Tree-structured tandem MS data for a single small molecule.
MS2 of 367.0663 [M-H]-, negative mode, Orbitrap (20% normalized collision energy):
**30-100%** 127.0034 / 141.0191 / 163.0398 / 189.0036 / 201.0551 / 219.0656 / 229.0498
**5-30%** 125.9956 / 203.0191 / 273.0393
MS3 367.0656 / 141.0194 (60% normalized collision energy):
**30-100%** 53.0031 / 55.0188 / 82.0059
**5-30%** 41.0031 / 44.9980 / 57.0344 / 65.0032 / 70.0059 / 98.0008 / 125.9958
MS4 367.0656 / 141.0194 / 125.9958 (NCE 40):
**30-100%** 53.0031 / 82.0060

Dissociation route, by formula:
C16H15O10-, minus C10H10O6 gives C6H5O4-, minus CH3 gives C5H2O4-
FORMULA	C16H16O10
SMILES	COC(=O)C(O)(CC(=O)O)C(OC(=O)C=Cc1ccc(O)cc1)C(=O)O
